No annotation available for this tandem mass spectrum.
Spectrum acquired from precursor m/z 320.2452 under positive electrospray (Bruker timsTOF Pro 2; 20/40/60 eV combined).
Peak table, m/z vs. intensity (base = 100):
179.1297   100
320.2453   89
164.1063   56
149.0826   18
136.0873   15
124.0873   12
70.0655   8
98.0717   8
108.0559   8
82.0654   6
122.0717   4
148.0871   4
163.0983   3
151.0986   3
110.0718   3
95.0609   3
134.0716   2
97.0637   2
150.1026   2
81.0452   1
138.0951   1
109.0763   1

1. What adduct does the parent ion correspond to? [M+H]+
2. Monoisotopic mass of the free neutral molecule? 319.2372
3. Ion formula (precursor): C17H30N5O+
4. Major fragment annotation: 179.1297 C9H15N4+; 164.1063 C10H14NO+; 149.0826 C7H9N4+
5. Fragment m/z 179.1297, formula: C9H15N4+
6. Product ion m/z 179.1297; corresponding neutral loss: C8H15NO
7. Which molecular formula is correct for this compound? C17H29N5O
8. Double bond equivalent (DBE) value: 6
9. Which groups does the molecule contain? amide, tertiary amine, aniline nitrogen, piperidine, piperazine, pyrazole
10. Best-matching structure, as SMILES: C1CN(c2cc(C)[nH]n2)CCN1CC(=O)N1CCCCC1CC
11. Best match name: 1-(2-ethylpiperidin-1-yl)-2-[4-(5-methyl-1H-pyrazol-3-yl)piperazin-1-yl]ethan-1-one
